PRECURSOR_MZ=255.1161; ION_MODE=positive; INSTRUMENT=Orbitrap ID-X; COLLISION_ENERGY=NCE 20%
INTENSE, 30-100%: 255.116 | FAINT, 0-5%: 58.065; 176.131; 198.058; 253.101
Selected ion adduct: [M+H]+
Molecular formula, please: C12H18N2O2S
Sum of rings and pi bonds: 5
Any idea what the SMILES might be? CN1CCN(c2ccc(S(C)(=O)=O)cc2)CC1
